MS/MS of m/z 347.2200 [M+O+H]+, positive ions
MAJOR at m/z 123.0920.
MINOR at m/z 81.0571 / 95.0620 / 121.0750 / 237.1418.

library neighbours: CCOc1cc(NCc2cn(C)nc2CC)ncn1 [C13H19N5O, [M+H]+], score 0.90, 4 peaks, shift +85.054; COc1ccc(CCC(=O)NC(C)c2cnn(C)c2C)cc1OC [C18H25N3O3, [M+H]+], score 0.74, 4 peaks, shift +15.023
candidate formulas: C14H27FN6O2 (-0.4 ppm), C17H26N6O (+3.0 ppm), C11H28F2N6O3 (-3.9 ppm), C17H34N2S2 (+4.4 ppm), C21H30O3 (-5.1 ppm); 17 CHNOPSFCl formulas within 10 ppm
formula: C17H26N6O
rdbe: 8
smiles: CCc1nn(C)cc1CN1CC(OC)CC1c1nnc2n1CCC2
instrument: Bruker timsTOF Pro 2
collision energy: 40 eV
